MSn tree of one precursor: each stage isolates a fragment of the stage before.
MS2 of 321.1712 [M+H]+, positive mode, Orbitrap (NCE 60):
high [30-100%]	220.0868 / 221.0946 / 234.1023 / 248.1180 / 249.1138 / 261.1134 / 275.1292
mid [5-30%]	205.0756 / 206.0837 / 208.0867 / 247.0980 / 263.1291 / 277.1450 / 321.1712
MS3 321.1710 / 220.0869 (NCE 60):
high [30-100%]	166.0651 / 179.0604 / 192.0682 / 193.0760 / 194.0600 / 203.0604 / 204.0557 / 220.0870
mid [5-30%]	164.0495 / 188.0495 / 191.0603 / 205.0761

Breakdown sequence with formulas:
C19H21N4O+, minus C5H11NO gives C14H10N3+
1. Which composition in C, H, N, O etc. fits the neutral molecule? C19H20N4O
2. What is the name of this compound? N-methyl-5-[3-(morpholin-4-yl)isoquinolin-1-yl]pyridin-2-amine
3. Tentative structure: CNc1ccc(-c2nc(N3CCOCC3)cc3ccccc23)cn1
